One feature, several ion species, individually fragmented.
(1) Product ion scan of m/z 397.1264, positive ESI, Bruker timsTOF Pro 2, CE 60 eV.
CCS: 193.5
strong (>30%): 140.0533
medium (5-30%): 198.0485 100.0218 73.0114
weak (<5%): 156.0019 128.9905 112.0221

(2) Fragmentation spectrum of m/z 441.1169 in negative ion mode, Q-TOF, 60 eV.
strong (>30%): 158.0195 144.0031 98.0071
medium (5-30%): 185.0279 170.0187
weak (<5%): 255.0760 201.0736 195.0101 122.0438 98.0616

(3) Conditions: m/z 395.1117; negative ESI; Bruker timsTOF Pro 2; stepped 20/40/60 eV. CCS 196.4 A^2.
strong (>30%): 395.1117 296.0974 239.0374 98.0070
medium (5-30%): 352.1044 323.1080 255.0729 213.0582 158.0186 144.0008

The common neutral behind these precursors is 396.1191 from 397.1264 as [M+H]+; 396.1187 from 441.1169 as [M+HCOO]-; 396.1190 from 395.1117 as [M-H]-.
formula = C18H22ClFN4OS
fragments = from the [M+HCOO]- precursor, 98.0071 C4H4NS-
smiles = Cc1cnc(C(C)(C)NC(=O)NC2CCN(c3ccc(Cl)c(F)c3)C2)s1
